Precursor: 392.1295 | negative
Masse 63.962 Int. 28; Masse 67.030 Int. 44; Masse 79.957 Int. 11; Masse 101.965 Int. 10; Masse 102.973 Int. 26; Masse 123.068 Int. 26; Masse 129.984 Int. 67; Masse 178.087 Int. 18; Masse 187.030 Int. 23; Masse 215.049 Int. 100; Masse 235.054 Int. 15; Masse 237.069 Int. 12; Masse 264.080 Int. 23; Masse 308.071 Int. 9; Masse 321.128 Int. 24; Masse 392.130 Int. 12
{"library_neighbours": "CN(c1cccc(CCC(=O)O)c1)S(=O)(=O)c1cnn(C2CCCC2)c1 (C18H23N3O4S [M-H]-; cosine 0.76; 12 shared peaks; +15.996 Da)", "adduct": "[M-H]-", "formula": "C18H23N3O5S", "smiles": "CN(c1cccc(CCC(=O)O)c1)S(=O)(=O)c1cnn(C2CCOCC2)c1", "instrument": "Orbitrap ID-X", "collision_energy": "NCE 45"}
